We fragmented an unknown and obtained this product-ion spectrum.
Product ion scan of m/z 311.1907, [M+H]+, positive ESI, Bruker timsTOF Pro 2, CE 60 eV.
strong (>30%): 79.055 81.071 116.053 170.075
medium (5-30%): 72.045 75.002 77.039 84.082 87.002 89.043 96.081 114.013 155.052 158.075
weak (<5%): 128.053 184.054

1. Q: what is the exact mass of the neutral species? 310.1827
2. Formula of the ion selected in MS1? C15H27N4OS+
3. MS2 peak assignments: 170.075 C7H12N3S+, 158.075 C6H12N3S+, 87.002 C2H3N2S+, 84.082 C5H10N+, 81.071 C6H9+, 79.055 C6H7+, 77.039 C6H5+, 72.045 C3H6NO+
4. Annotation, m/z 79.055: C6H7+
5. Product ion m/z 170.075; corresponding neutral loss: C8H15NO
6. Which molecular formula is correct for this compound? C15H26N4OS
7. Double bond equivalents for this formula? 5
8. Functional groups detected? amide
9. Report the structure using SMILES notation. C1CCC(CNc2nc(C(C)(C)C)ns2)(C(=O)N(C)C)C1
